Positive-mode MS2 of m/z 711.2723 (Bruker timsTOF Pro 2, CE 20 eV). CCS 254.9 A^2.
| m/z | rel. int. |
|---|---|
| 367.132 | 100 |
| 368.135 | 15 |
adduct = [2M+Na]+
formula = C16H20N6OS
fragments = 367.132 C16H20N6NaOS+
